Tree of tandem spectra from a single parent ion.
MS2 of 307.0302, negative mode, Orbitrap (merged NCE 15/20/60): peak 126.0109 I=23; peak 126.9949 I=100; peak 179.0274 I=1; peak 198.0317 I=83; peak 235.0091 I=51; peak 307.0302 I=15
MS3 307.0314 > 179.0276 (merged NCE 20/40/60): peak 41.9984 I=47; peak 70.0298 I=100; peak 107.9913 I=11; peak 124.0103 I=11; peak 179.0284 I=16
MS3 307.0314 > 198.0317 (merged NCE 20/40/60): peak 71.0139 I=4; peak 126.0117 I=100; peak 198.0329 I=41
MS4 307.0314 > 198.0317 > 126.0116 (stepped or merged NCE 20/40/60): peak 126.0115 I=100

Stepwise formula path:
C14H12ClN2O2S- -(C5H3NS)-> C9H9ClNO2-
Which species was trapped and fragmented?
[M-H]-
Elemental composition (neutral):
C14H13ClN2O2S
Enter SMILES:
CC(Oc1ccc(Cl)cc1)C(=O)NN=Cc1ccsc1
